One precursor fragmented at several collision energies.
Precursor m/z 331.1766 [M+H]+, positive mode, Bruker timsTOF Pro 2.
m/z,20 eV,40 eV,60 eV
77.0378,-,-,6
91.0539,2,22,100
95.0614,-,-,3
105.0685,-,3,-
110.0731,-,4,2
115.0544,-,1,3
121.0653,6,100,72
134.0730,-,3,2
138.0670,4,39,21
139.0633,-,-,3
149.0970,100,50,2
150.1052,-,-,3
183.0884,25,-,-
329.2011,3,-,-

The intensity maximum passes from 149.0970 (C10H13O+) at low energy to 91.0539 (C7H7+) at high energy.
What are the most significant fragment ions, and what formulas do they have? 183.0884 C7H11N4O2+; 149.0970 C10H13O+; 138.0670 C6H8N3O+; 91.0539 C7H7+. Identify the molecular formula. C17H22N4O3. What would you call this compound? N-(1,5-dimethyl-1H-pyrazol-3-yl)-N'-[2-(2-methoxyphenyl)propan-2-yl]ethanediamide. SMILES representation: COc1ccccc1C(C)(C)NC(=O)C(=O)Nc1cc(C)n(C)n1.
